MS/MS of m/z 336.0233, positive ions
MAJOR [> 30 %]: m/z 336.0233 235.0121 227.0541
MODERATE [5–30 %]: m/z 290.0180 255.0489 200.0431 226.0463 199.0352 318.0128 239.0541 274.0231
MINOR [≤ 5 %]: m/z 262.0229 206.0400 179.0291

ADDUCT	[M+H]+
FORMULA	C16H8ClF2NO3
SMILES	O=C(O)c1cn(-c2ccc(F)cc2)c2cc(Cl)c(F)cc2c1=O
INSTRUMENT	Orbitrap ID-X, MSn scans merged into one pseudo-MS2
COLLISION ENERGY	stepped or merged NCE 20/40/60
